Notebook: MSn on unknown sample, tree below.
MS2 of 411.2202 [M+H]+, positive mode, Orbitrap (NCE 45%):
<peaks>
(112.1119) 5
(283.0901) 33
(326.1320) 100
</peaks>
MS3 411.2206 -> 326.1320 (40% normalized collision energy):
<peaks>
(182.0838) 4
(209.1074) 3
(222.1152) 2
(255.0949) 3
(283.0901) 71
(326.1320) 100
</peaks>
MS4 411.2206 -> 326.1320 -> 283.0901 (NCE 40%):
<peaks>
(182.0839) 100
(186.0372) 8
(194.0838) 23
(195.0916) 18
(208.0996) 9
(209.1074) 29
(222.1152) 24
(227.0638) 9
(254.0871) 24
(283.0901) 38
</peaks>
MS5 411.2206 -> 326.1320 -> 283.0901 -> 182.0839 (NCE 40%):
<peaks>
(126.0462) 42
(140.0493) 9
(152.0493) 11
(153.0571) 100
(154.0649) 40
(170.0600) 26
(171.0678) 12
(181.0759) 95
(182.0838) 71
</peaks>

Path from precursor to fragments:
C23H31N4OS+ -(C5H11N)-> C18H20N3OS+ -(C2H5N)-> C16H15N2OS+ -(C4H5OS)-> C12H10N2+
Formula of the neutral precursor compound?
C23H30N4OS
What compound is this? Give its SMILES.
O=C(NCCN1CCCCC1)c1ccc(-c2ccc(N3CCSCC3)nc2)cc1
Annotated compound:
N-[2-(PIPERIDIN-1-YL)ETHYL]-4-[6-(THIOMORPHOLIN-4-YL)PYRIDIN-3-YL]BENZAMIDE
